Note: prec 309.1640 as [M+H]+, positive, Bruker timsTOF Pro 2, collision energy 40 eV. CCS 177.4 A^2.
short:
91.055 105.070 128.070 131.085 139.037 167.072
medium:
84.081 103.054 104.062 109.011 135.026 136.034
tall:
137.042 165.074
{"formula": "C16H24N2O2S", "smiles": "C1CCC(O)CN1C(=O)NC(C)c1ccc(SCC)cc1"}
